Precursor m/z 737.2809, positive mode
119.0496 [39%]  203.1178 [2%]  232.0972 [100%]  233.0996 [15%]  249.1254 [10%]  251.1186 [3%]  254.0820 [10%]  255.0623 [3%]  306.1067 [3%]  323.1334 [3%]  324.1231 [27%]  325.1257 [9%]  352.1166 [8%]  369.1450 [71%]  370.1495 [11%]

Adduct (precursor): [2M+H]+
What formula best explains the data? C20H20N2O5
Give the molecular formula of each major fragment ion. 369.1450 C20H21N2O5+; 324.1231 C19H18NO4+; 254.0820 C15H12NO3+; 232.0972 C13H14NO3+; 119.0496 C8H7O+
Structure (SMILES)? NC(=O)c1ccccc1OCc1cccc(C(=O)N2CCCC2C(=O)O)c1
Instrument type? Bruker timsTOF Pro 2
CE: 40 eV
CCS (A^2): 249.2
